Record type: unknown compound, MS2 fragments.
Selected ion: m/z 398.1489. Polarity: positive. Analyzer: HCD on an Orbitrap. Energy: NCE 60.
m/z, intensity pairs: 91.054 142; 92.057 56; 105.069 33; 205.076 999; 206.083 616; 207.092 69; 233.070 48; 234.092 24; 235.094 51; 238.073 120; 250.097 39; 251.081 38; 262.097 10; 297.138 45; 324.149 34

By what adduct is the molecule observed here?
[M+H]+
Formula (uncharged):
C24H19N3O3
Structure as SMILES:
O=C(NC(Cc1ccccc1)C(=O)O)c1cc(-c2ccccn2)nc2ccccc12
